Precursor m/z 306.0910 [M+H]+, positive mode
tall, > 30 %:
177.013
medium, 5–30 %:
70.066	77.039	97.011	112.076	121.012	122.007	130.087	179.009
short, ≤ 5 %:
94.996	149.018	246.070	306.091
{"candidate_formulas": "C14H15N3O3S (+1.0 ppm), C7H21ClN5O2PS (-1.6 ppm), C13H20ClNO3S (-5.0 ppm), C9H21FNO5PS (-8.1 ppm); 53 CHNOPSFCl formulas within 10 ppm", "formula": "C14H15N3O3S", "smiles": "O=C(O)CCN(C(=O)c1cc(-c2cccs2)[nH]n1)C1CC1", "instrument": "Bruker timsTOF Pro 2", "collision_energy": "20/40/60 eV combined", "ccs": "169.3"}
